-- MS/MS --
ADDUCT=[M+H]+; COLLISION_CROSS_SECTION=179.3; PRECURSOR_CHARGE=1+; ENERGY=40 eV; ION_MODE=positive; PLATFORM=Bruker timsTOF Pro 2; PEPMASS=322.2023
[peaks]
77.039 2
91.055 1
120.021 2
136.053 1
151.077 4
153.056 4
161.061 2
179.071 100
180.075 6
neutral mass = 321.1940
candidate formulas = C15H28FNO5 (-0.4 ppm), C18H27NO4 (+3.2 ppm), C13H28ClN5O2 (+5.8 ppm), C18H28ClN3 (-6.7 ppm), C13H25F2N5O2 (-8.1 ppm); 16 CHNOPSFCl formulas within 10 ppm
formula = C18H27NO4
precursor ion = C18H28NO4+
rdbe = 6
smiles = COc1cc(CN(CCO)C2CCCCC2)cc2c1OCCO2
